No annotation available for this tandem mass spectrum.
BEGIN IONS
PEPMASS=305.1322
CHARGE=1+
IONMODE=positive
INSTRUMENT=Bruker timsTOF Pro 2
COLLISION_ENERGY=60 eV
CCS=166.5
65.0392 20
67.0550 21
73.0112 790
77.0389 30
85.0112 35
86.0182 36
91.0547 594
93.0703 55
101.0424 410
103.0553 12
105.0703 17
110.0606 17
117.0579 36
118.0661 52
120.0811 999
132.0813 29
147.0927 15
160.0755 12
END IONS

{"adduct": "[M+H]+", "fragments": "120.0811 C8H10N+; 118.0661 C8H8N+; 117.0579 C8H7N+; 101.0424 C5H9S+; 93.0703 C7H9+; 91.0547 C7H7+; 86.0182 C4H6S+; 73.0112 C3H5S+", "diagnostic_ions": "91.0547 = benzyl/tropylium; 77.0389 = phenyl", "formula": "C16H20N2O2S", "groups": "amide, lactam, thioether, benzene ring", "name": "1-methyl-4-[1-(methylsulfanyl)cyclobutanecarbonyl]-2,3,4,5-tetrahydro-1H-1,4-benzodiazepin-2-one", "smiles": "CSC1(C(=O)N2CC(=O)N(C)c3ccccc3C2)CCC1"}
